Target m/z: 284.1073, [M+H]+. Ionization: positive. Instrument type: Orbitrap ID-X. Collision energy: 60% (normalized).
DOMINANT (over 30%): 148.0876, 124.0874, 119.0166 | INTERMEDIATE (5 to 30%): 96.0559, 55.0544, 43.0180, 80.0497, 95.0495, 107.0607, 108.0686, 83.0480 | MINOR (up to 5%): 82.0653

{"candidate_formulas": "C12H15ClFN5 (+0.1 ppm), C7H12F3N7O2 (-1.5 ppm), C12H17N3O3S (+3.4 ppm), C10H19F2N3S2 (+4.2 ppm); 15 CHNOPSFCl formulas within 5 ppm", "formula": "C12H17N3O3S", "fragments": "148.0876 C8H10N3+, 124.0874 C6H10N3+, 119.0166 C4H7O2S+, 96.0559 C4H6N3+, 55.0544 C4H7+", "groups": "amide; sulfone; pyrazole", "smiles": "CC(=O)Nc1cc(C2CC2)nn1C1CCS(=O)(=O)C1"}
